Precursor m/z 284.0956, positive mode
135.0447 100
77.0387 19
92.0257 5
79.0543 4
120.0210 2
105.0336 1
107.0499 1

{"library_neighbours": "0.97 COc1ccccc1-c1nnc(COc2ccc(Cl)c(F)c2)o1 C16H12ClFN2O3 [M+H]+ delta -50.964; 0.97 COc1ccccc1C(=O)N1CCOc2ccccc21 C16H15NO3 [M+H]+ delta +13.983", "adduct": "[M+H]+", "formula": "C13H17NO4S", "groups": "carboxylic acid, amide, methoxy, thioether, benzene ring", "name": "2-[(2-methoxyphenyl)formamido]-4-(methylsulfanyl)butanoic acid", "smiles": "COc1ccccc1C(=O)NC(CCSC)C(=O)O", "instrument": "Bruker timsTOF Pro 2", "collision_energy": "40 eV", "ccs": "160.0"}
